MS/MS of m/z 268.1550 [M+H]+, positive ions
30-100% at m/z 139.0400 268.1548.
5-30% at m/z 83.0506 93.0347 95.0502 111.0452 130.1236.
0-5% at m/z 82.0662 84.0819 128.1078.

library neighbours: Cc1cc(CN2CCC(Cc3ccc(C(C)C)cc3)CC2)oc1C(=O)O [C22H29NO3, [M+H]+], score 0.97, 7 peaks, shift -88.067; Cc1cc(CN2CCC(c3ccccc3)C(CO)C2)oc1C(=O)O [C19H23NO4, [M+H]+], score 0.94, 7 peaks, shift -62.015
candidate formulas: C7H21N7O2S (-0.1 ppm), C14H21NO4 (+2.5 ppm), C15H17N5 (-2.5 ppm), C12H23F2NOS (+3.3 ppm), C8H22N5O3P (+6.4 ppm); 12 CHNOPSFCl formulas within 10 ppm
formula: C14H21NO4
fragments: 139.0400 C7H7O3+, 111.0452 C6H7O2+, 93.0347 C6H5O+
smiles: CCOCC1CCN(Cc2cc(C)c(C(=O)O)o2)C1
instrument: Bruker timsTOF Pro 2
collision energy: 20/40/60 eV combined
ccs: 167.1
